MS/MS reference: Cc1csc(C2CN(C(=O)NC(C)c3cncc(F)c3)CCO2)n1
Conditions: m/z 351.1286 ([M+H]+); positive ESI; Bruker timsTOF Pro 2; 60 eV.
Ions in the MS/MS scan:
STRONG, > 30 %: [114.038 124.056]
MEDIUM, 5–30 %: [113.030 140.041 142.032 96.025 112.022 73.011 72.045 167.062 126.038 185.075 99.014 124.022 98.040 167.029 97.032]
WEAK, ≤ 5 %: [100.022]
CCS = 175.1
